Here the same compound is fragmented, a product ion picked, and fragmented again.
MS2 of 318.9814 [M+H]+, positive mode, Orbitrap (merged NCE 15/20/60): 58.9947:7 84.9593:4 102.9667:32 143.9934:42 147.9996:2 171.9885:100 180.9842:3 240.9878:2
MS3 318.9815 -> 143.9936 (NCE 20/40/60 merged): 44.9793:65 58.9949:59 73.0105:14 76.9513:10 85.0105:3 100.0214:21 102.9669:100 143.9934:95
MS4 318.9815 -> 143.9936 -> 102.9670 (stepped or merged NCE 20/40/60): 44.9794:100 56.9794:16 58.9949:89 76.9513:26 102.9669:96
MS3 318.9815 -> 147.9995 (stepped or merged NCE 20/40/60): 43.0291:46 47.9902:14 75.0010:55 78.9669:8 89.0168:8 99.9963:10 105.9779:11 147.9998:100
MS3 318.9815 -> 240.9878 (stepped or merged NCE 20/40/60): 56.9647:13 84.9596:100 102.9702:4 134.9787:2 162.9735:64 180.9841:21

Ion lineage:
C9H11N4OS4+ -(C4H5N3OS2)-> C5H6NS2+ -(C2H3N)-> C3H3S2+
C9H11N4OS4+ -(C6H5NOS2)-> C3H6N3S2+
Identify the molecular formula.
C9H10N4OS4
Structure, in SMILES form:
CSc1nnc(NC(=O)CSc2nc(C)cs2)s1
